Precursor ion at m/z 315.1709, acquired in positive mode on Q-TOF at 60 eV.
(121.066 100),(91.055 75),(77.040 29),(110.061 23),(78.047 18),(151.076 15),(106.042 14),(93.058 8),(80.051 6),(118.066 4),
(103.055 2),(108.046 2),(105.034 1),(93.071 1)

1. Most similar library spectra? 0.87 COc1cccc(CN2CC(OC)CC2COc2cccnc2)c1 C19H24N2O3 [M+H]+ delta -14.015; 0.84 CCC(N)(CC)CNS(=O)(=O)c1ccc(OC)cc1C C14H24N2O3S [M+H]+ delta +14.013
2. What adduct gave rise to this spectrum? [M+H]+
3. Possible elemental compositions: C13H25F3N2OS (-1.1 ppm), C18H22N2O3 (+1.8 ppm), C15H26ClF3O (+3.8 ppm); 36 CHNOPSFCl formulas within 10 ppm
4. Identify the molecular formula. C18H22N2O3
5. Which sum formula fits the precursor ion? C18H23N2O3+
6. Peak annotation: 151.076 C9H11O2+; 121.066 C8H9O+; 110.061 C6H8NO+; 106.042 C7H6O+; 93.058 C6H7N+; 91.055 C7H7+; 78.047 C6H6+; 77.040 C6H5+
7. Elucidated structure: COc1ccc(CNC2CCOC2c2cccnc2)c(OC)c1
